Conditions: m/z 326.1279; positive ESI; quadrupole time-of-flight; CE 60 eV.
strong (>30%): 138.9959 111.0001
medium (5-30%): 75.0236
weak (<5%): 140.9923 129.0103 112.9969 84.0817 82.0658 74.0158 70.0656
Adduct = [M+H]+
Formula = C15H20ClN3O3
Smiles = CN(CC(N)=O)CC1CN(C(=O)c2cccc(Cl)c2)CCO1
